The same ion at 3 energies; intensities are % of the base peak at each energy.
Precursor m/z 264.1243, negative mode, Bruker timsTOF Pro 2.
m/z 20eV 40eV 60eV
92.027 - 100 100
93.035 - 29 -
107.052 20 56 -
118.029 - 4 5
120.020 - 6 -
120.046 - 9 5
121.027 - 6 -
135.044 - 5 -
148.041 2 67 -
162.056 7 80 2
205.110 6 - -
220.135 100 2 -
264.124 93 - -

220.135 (C13H18NO2-) is most intense at low collision energy but is overtaken by 92.027 (C6H4O-) at high collision energy.
Q: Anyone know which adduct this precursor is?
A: [M-H]-
Q: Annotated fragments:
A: 220.135 C13H18NO2-; 162.056 C9H8NO2-; 148.041 C8H6NO2-; 93.035 C6H5O-; 92.027 C6H4O-
Q: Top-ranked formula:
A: C14H19NO4
Q: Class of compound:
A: Organic acids and derivatives > Carboxylic acids and derivatives > Amino acids, peptides, and analogues
Q: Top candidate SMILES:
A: COc1ccc(C(=O)NC(CC(C)C)C(=O)O)cc1
Q: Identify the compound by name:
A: (2R)-2-[(4-methoxyphenyl)formamido]-4-methylpentanoic acid
